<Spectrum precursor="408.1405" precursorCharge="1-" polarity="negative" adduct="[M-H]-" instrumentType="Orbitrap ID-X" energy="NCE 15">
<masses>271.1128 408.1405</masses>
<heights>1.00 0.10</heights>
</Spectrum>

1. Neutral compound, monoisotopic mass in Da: 409.1489
2. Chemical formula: C24H21F2NO3
3. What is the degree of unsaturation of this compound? 14
4. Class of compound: Lactams / Beta lactams
5. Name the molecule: Ezetimibe
6. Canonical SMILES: O=C1C(CCC(O)c2ccc(F)cc2)C(c2ccc(O)cc2)N1c1ccc(F)cc1
